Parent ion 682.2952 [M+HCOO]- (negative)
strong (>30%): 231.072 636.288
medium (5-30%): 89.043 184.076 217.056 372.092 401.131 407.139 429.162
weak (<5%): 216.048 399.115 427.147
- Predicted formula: C38H43N3O4S
- Which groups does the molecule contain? carboxylic acid; thioether; benzene ring; pyridine; indole
- Name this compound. Fiboflapon
- Can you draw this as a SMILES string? CCOc1ccc(-c2ccc(Cn3c(CC(C)(C)C(=O)O)c(SC(C)(C)C)c4cc(OCc5ccc(C)cn5)ccc43)cc2)cn1
- Instrument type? Orbitrap ID-X
- Energy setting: NCE 15/20/60 merged
